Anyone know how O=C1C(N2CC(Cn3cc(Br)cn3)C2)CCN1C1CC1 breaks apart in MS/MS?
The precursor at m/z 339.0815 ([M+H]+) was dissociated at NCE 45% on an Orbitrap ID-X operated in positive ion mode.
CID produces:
short (up to 5%)	97.088 [C6H11N+]	119.060 [C7H7N2+]
medium (5 to 30%)	58.065 [C3H8N+]	84.081 [C5H10N+]	98.096 [C6H12N+]	108.081 [C7H10N+]	120.068 [C7H8N2+]	193.134 [C11H17N2O+]	201.002 [C7H10BrN2+]	242.029 [C9H13BrN3+]	339.081 [C14H20BrN4O+]
tall (over 30%)	70.065 [C4H8N+]	96.081 [C6H10N+]	125.107 [C7H13N2+]	153.102 [C8H13N2O+]	198.987 [C7H8BrN2+]
